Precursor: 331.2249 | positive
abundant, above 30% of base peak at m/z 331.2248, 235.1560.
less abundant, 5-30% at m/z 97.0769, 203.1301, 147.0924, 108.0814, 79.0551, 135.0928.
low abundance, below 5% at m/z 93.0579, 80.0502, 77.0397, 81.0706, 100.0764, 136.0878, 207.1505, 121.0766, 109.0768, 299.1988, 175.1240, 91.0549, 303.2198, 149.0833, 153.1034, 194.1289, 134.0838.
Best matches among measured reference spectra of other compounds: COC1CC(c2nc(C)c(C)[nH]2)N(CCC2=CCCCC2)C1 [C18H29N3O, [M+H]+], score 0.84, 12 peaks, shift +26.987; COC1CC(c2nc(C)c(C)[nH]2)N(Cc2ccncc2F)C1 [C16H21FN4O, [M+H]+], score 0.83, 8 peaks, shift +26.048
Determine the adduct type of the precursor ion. [M+H]+
Neutral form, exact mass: 330.2168
What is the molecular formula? C17H26N6O
The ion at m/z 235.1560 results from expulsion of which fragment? C5H8N2
Structural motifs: methoxy; tertiary amine; pyrrolidine; imidazole
Any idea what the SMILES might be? COC1CC(c2nc(C)c(C)[nH]2)N(Cc2cn(CC3CC3)nn2)C1
Which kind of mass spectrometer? Bruker timsTOF Pro 2
Collision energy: 20/40/60 eV combined
CCS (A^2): 183.5
